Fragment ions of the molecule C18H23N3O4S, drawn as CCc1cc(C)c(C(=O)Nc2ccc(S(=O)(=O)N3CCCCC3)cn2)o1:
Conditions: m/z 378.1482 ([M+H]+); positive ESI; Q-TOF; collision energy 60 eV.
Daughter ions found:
- high: 137.0607
- mid: 79.0551 / 84.0817 / 122.0369
- low: 77.0393 / 81.0711 / 94.0422
CCS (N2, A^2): 197.4
